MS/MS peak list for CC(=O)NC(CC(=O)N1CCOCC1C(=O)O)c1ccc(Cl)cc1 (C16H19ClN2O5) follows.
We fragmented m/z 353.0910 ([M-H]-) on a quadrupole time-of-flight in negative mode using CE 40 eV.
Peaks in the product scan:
94.0306;0.03 "C5H4NO-"
128.0720;0.10 "C6H10NO2-"
130.0513;0.91 "C5H8NO3-"
137.0165;0.47 "C8H6Cl-"
137.0218;0.17
170.0705;0.04 "C7H10N2O3-"
180.9694;0.12
181.0053;1.00
240.0540;0.05 "C13H8N2O3-"
250.0615;0.04
CCS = 181.0
